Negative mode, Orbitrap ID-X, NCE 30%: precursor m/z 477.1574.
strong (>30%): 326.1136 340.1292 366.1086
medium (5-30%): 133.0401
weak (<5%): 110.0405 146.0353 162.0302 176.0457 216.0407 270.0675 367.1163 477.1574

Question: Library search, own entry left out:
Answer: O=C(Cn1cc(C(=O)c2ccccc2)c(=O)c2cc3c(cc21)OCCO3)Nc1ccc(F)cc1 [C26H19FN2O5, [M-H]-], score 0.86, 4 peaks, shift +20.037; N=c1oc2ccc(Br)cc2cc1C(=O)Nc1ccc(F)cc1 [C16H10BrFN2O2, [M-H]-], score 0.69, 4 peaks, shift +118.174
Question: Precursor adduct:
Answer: [M-H]-
Question: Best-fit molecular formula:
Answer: C25H23FN4O5
Question: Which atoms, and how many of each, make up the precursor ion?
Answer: C25H22FN4O5-
Question: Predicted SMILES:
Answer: COc1ccc(CCn2c(=O)c3ncccc3n(CC(=O)Nc3ccc(F)cc3)c2=O)cc1OC
